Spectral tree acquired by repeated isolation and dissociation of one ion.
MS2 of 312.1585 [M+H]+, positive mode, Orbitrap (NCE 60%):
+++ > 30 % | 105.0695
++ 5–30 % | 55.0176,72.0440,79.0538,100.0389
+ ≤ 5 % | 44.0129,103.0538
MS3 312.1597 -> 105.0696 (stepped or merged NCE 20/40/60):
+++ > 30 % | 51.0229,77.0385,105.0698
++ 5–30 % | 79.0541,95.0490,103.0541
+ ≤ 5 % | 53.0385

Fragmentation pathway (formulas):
C19H22NO3+ -(C11H13NO3)-> C8H9+
From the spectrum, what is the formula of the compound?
C19H21NO3
Chemical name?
4-methylphenyl 4-oxo-4-[(1-phenylethyl)amino]butanoate
Please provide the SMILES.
Cc1ccc(OC(=O)CCC(=O)NC(C)c2ccccc2)cc1
